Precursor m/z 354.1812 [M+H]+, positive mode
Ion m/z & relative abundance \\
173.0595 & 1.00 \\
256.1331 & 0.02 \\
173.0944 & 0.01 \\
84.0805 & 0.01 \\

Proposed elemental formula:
C20H23N3O3
The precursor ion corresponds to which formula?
C20H24N3O3+
Key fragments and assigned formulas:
173.0595 C11H9O2+
What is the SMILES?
CCc1ccc2occ(C(=O)N3CCCCC3c3noc(CC)n3)c2c1
Which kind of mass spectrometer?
Orbitrap ID-X
Which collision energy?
NCE 30
